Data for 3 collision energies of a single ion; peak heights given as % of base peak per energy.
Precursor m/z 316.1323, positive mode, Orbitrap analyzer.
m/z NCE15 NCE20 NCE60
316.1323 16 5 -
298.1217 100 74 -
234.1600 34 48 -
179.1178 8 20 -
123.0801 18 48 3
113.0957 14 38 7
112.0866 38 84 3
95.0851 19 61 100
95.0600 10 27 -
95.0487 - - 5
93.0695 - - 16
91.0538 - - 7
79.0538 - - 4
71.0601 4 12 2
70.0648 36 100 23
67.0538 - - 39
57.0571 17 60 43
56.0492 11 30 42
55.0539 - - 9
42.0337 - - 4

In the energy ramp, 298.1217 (C13H20N3O3S+) starts as the base peak and 95.0851 (C7H11+) ends as it.
adduct	[M+H]+
fragments	298.1217 C13H20N3O3S+; 179.1178 C10H15N2O+; 113.0957 C7H13O+; 95.0851 C7H11+; 95.0600 C5H7N2+; 93.0695 C7H9+; 67.0538 C5H7+; 57.0571 C3H7N+
formula	C13H21N3O4S
smiles	CC1CCC(O)(c2nc(CS(=O)(=O)NC3CC3)no2)CC1
